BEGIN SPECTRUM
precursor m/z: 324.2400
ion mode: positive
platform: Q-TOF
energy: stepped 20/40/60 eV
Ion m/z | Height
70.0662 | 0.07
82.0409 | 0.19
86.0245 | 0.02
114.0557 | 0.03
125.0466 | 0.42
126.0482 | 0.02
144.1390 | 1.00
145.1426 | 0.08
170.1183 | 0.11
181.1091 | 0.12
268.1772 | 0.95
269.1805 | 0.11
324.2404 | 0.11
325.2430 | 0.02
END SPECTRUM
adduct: [M+H]+
precursor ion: C16H30N5O2+
fragments: 268.1772 C12H22N5O2+, 181.1091 C8H13N4O+, 144.1390 C8H18NO+, 125.0466 C4H5N4O+, 82.0409 C3H4N3+
neutral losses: C4H8 (butene) to 268.1772
diagnostic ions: 70.0662 = pyrrolinium (proline/pyrrolidine immonium)
formula: C16H29N5O2
groups: urea, pyrrolidine
smiles: O=C(NCc1ncnn1C(C)(C)C)N1CCC(OCC(C)C)C1
name: N-[(1-tert-butyl-1H-1,2,4-triazol-5-yl)methyl]-3-(2-methylpropoxy)pyrrolidine-1-carboxamide
